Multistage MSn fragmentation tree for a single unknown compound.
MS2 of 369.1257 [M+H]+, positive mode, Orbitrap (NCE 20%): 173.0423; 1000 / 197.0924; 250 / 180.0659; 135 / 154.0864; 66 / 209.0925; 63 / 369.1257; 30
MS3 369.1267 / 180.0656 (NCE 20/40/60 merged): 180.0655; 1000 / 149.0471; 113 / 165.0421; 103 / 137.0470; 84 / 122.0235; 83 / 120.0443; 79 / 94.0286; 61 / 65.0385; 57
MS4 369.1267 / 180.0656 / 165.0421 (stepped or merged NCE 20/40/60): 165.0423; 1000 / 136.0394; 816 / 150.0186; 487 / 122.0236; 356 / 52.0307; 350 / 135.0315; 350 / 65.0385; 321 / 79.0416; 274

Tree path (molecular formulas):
C20H21N2O3S+, minus C11H11NS gives C9H10NO3+, minus CH3 gives C8H7NO3+
Elemental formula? C20H20N2O3S. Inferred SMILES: c1cc(-c2ccccc2CNC(=O)Nc2cc(OC)cc(OC)c2)cs1.
